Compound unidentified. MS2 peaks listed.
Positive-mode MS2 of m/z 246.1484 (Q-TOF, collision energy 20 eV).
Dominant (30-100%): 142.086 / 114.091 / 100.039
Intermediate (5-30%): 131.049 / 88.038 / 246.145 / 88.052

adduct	[M+H-NH3]+
neutral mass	262.1681
formula	C15H22N2O2
rdbe	6
groups	amide; primary amine; benzene ring; morpholine
smiles	O1CCN(C(=O)CC(N)c2ccccc2)C(CC)C1
name	3-amino-1-(3-ethylmorpholin-4-yl)-3-phenylpropan-1-one
